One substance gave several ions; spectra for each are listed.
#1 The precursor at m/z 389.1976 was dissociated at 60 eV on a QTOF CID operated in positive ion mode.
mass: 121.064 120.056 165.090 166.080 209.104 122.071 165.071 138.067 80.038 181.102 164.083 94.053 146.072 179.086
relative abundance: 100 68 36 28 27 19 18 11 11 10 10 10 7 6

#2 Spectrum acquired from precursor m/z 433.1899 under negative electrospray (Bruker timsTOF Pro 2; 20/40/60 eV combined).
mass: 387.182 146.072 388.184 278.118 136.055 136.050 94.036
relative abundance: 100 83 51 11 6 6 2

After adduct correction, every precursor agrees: 388.1903 from 389.1976 as [M+H]+; 388.1917 from 433.1899 as [M+HCOO]-.
Formula	C23H24N4O2
Fragments	from the [M+H]+ precursor, 209.104 C9H13N4O2+; 166.080 C13H10+; 165.071 C13H9+; 138.067 C6H8N3O+; 120.056 C6H6N3+
Smiles	CC(NC(=O)C1CC(O)CN1c1ccncn1)c1ccc(-c2ccccc2)cc1
